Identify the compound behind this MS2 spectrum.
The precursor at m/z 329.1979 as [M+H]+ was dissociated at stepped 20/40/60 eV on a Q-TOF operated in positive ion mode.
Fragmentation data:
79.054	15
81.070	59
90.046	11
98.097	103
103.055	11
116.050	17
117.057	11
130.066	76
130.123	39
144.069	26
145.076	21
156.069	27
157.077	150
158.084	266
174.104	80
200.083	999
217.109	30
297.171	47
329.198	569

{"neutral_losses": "CH4O (methanol) to 297.171", "formula": "C18H24N4O2", "smiles": "N(C(=O)NCc1cccc(-n2ccnc2)c1)C1CCCCC1OC"}
